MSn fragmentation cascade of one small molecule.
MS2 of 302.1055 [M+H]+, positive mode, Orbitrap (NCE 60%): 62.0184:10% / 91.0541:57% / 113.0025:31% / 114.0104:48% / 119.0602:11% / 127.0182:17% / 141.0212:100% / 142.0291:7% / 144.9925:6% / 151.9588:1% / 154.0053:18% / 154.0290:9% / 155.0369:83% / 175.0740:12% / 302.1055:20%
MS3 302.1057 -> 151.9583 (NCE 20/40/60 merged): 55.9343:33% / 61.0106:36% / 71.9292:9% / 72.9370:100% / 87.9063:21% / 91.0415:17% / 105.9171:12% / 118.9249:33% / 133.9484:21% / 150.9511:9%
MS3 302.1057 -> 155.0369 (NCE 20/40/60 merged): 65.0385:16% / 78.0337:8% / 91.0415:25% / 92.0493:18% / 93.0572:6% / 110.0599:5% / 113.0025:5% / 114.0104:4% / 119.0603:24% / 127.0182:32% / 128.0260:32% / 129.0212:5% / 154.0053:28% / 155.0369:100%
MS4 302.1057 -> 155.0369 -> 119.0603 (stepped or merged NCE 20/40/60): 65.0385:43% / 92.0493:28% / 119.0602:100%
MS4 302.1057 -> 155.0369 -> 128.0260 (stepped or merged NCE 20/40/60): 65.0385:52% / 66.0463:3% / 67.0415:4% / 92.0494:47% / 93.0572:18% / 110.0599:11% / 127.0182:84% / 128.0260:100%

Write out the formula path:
C16H17ClN3O+ -(C9H9NO)-> C7H8ClN2+ -(ClH)-> C7H7N2+
C16H17ClN3O+ -(C9H9NO)-> C7H8ClN2+ -(CHN)-> C6H7ClN+
- Anyone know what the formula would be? C16H16ClN3O
- SMILES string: c1cccc(CN2CCN(c3ccncc3Cl)CC2=O)c1
